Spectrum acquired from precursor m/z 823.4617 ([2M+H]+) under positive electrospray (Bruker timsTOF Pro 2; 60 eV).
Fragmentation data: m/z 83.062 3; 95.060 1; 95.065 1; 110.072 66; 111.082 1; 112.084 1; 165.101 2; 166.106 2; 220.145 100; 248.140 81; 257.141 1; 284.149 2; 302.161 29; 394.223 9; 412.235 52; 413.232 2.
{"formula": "C22H29N5O3", "fragments": "412.235 C22H30N5O3+; 302.161 C15H20N5O2+; 248.140 C13H18N3O2+; 220.145 C12H18N3O+; 110.072 C5H8N3+", "smiles": "CNC(=O)c1cccc(CNC(=O)C(Cc2c[nH]cn2)NC(=O)C2CCCCC2)c1", "name": "3-{[(2S)-2-(cyclohexylformamido)-3-(1H-imidazol-4-yl)propanamido]methyl}-N-methylbenzamide"}
